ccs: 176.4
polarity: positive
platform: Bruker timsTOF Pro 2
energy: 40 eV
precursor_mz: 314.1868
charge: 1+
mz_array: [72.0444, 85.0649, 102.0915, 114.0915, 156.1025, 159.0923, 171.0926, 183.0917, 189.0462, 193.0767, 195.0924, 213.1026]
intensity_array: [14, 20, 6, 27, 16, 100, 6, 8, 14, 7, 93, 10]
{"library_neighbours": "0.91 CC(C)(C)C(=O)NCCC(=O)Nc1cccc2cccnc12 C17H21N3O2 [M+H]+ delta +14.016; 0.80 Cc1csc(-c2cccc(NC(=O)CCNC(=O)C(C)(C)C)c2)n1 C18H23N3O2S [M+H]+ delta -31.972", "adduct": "[M+H]+", "formula": "C18H23N3O2", "fragments": "195.0924 C13H11N2+, 159.0923 C10H11N2+, 156.1025 C8H14NO2+, 114.0915 C6H12NO+, 85.0649 C5H9O+", "groups": "amide, benzene ring, pyridine", "name": "2,2-dimethyl-N-{2-[(2-methylquinolin-8-yl)carbamoyl]ethyl}propanamide", "smiles": "Cc1ccc2cccc(NC(=O)CCNC(=O)C(C)(C)C)c2n1"}
